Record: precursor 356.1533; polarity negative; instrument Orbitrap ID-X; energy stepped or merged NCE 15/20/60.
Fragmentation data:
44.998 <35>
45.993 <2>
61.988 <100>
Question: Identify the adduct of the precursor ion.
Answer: [M+HCOO]-
Question: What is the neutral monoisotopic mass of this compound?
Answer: 311.1546
Question: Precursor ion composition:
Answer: C18H19FN5O2-
Question: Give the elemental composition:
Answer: C17H18FN5
Question: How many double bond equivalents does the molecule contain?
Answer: 11
Question: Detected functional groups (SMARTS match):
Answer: aniline nitrogen; benzene ring; aryl fluoride
Question: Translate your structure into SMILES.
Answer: CCc1cc(NC(C)c2nnnn2-c2ccccc2)ccc1F
